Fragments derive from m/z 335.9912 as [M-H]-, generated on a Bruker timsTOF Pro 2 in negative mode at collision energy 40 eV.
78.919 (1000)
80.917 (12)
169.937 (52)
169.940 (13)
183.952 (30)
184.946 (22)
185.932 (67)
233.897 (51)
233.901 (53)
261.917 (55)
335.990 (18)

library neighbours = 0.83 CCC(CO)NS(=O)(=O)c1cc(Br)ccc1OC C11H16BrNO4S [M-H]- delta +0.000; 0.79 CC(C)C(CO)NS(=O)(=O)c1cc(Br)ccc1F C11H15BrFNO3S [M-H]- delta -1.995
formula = C11H16BrNO4S
precursor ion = C11H15BrNO4S-
fragments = 261.917 C7H5BrNO3S-, 233.897 C6H3BrO3S-, 183.952 C7H5BrO-, 169.937 C6H3BrO-, 78.919 Br-
groups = alcohol; sulfonamide; benzene ring; aryl bromide
smiles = CCOc1cc(S(=O)(=O)NCCCO)ccc1Br
